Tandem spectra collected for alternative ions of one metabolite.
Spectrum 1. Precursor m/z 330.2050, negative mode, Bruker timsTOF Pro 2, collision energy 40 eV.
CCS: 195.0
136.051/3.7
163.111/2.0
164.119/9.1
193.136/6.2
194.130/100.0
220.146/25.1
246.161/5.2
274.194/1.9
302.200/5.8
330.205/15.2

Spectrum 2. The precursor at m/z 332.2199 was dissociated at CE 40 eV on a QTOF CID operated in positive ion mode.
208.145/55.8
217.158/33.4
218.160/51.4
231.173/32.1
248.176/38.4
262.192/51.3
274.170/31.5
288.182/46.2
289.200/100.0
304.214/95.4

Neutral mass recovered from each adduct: 331.2123 from 330.2050 as [M-H]-; 331.2126 from 332.2199 as [M+H]+.
- What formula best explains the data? C16H25N7O
- Determine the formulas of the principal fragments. from the [M-H]- precursor, 246.161 C14H20N3O-, 220.146 C12H18N3O-, 194.130 C10H16N3O-, 193.136 C11H17N2O-, 164.119 C9H14N3-
- Write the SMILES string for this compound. COCc1cc(N2CCC(Cc3nnn[nH]3)C2)nc(C(C)(C)C)n1
